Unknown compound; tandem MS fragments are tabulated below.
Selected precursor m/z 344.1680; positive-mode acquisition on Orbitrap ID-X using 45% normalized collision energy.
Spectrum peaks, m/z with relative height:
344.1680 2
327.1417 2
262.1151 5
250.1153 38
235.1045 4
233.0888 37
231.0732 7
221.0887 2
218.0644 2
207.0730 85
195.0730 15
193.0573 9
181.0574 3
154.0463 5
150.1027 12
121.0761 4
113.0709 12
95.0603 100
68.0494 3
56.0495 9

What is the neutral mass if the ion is [M+H]+? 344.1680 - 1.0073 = 343.1607 Da.
Accurate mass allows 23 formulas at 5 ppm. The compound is C18H19F2N5 (-0.4 ppm, 11 rings plus double bonds).
Product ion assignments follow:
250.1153 C13H14F2N3+, loss of C5H6N2
233.0888 C13H11F2N2+, loss of C5H9N3
231.0732 C13H9F2N2+, loss of C5H11N3
207.0730 C11H9F2N2+, loss of C7H11N3
195.0730 C10H9F2N2+, loss of C8H11N3
193.0573 C10H7F2N2+, loss of C8H13N3
150.1027 C8H12N3+, loss of C10H8F2N2
95.0603 C5H7N2+, loss of C13H13F2N3
56.0495 C3H6N+, loss of C15H14F2N4
These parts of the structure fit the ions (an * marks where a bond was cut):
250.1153 *NC1CCc2nc(-c3ccc(F)cc3F)cn2C1
233.0888 *C1CCc2nc(-c3ccc(F)cc3F)cn2C1
231.0732 *C1CCc2nc(-c3ccc(F)cc3F)cn2C1
95.0603 *Cc1[nH]ncc1C
The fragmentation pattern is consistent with Cc1cn[nH]c1CNC1CCc2nc(-c3ccc(F)cc3F)cn2C1, formula C18H19F2N5.
